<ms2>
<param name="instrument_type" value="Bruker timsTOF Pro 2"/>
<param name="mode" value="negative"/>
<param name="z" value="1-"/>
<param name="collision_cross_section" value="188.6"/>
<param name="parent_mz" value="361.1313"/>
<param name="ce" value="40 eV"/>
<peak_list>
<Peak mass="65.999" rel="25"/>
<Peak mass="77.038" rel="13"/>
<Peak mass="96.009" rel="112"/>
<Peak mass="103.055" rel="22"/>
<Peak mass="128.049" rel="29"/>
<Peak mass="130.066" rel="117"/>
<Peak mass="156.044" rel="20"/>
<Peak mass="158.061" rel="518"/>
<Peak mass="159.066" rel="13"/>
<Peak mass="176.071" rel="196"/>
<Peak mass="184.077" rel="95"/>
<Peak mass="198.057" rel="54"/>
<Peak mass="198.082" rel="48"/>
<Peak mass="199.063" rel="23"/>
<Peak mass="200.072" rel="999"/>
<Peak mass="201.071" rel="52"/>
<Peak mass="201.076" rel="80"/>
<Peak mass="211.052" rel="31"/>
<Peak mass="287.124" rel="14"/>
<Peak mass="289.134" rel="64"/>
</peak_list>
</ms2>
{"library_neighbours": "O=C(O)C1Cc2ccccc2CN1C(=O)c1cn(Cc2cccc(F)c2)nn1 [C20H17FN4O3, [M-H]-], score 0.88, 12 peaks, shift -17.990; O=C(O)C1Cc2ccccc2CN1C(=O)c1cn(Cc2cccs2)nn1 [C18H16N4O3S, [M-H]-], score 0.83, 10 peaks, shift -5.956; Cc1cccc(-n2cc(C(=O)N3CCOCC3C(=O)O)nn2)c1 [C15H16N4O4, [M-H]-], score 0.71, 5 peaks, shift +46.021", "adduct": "[M-H]-", "formula": "C20H18N4O3", "fragments": "176.071 C10H10NO2-; 158.061 C10H8NO-; 130.066 C9H8N-; 96.009 C4H2NO2-", "rdbe": "14", "groups": "carboxylic acid, amide, benzene ring", "smiles": "O=C(O)C1Cc2ccccc2CN1C(=O)c1cn(Cc2ccccc2)nn1"}
